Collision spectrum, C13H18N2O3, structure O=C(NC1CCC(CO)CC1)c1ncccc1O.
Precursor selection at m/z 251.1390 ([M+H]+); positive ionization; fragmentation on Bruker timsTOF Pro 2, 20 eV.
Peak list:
67.054,5 = C5H7+; 94.029,3 = C5H4NO+; 95.086,46 = C7H11+; 122.024,33 = C6H4NO2+; 139.050,100 = C6H7N2O2+; 251.141,16 = C13H19N2O3+
